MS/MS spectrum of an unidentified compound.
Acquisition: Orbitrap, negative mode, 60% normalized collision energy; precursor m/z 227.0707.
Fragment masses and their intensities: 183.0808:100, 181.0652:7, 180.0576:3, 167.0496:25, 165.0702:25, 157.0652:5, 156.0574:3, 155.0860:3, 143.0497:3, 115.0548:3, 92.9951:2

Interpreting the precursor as [M-H]- gives M = 227.0707 + 1.0073, i.e. 228.0780 Da.
Within 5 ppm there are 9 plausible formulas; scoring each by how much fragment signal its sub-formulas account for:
C14H12O3 -2.9 ppm, 99%
C5H14FN4O3P -3.4 ppm, 99%
C7H9FN6O2 +3.8 ppm, 22%
C6H14ClFN4O2 -4.2 ppm, 79%
Fragment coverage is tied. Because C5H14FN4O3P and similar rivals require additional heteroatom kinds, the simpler C14H12O3 is chosen (-2.9 ppm; RDBE 9).
Can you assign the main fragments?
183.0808 C13H11O-, loss of carbon dioxide (CO2)
181.0652 C13H9O-, loss of formic acid (or H2O + CO) (CH2O2)
180.0576 C13H8O-, loss of CH3O2
167.0496 C12H7O-, loss of C2H4O2
165.0702 C13H9-, loss of CH2O3
157.0652 C11H9O-, loss of C3H2O2
115.0548 C9H7-, loss of C5H4O3
Likely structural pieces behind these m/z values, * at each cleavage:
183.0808 *C1COc2ccc3ccccc3c2C1
181.0652 *C1COc2ccc3ccccc3c2C1
167.0496 *COc1ccc2ccccc2c1C*
The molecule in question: 2,3-dihydro-1H-benzo[f]chromene-2-carboxylic acid (C14H12O3), SMILES O=C(O)C1COc2ccc3ccccc3c2C1.
